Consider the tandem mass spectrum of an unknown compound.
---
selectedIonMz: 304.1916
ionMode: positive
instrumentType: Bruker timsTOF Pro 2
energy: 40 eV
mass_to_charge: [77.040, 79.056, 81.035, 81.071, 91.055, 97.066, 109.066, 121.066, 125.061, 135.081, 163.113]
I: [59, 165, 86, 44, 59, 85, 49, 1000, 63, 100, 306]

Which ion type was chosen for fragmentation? [M+H]+
MolecularFormula: C18H25NO3
Candidate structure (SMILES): COc1ccc(C(C)(C)CNC(=O)C2CC3CCC2O3)cc1
